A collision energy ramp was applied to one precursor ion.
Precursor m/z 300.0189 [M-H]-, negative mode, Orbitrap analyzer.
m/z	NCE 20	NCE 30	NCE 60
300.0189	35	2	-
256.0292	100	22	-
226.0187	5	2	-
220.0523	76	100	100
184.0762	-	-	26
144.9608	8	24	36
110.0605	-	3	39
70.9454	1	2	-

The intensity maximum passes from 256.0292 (C12H12Cl2NO-) at low energy to 220.0523 (C12H11ClNO-) at high energy.
Question: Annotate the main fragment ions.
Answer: 256.0292 C12H12Cl2NO-; 220.0523 C12H11ClNO-; 184.0762 C12H10NO-; 144.9608 C6H3Cl2-; 110.0605 C6H8NO-
Question: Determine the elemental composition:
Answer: C13H13Cl2NO3
Question: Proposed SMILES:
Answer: c1c(Cl)c(Cl)cc(C(=O)N2CCCCC2)c1C(=O)O
